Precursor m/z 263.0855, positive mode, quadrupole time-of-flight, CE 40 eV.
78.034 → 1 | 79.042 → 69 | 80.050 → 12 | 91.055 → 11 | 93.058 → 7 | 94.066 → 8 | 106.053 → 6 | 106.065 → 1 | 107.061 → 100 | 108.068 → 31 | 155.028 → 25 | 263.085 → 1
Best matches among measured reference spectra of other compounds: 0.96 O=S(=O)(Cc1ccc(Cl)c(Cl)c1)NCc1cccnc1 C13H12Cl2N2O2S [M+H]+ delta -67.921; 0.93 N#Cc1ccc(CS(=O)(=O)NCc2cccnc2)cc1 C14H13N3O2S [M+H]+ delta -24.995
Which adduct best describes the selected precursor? [M+H]+
Assigned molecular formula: C13H14N2O2S
MS2 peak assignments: 155.028 C6H7N2OS+, 108.068 C6H8N2+, 107.061 C6H7N2+, 80.050 C5H6N+, 79.042 C5H5N+
Diagnostic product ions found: 91.055 = benzyl/tropylium
Structure, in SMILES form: O=S(=O)(Cc1ccccc1)NCc1cccnc1
